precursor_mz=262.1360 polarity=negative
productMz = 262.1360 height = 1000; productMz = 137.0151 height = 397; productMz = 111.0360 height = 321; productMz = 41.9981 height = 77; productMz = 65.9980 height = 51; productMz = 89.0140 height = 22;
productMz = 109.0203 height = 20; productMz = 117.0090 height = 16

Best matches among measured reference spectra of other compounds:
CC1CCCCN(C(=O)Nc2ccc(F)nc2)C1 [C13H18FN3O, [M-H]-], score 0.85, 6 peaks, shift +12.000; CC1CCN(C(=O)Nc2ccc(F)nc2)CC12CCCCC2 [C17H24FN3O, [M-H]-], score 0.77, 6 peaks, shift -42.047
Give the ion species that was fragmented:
[M-H]-
Formulas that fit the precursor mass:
C14H18FN3O (-0.4 ppm), C16H22ClN (-3.0 ppm), C17H17N3 (+3.9 ppm), C9H18F5N3 (+4.5 ppm); 5 CHNOPSFCl formulas within 5 ppm
Molecular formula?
C14H18FN3O
Can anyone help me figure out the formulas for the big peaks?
137.0151 C6H2FN2O-, 111.0360 C5H4FN2-, 41.9981 CNO-
Interpret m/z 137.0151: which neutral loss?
C8H15N
Which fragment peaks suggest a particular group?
41.9981 = cyanate
Detected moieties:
urea; pyridine; piperidine; aryl fluoride
Write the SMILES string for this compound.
O=C(Nc1ccc(F)nc1)N1CC2CCCC(C2)C1
MS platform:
Orbitrap ID-X
Collision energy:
NCE 20/45/60 merged
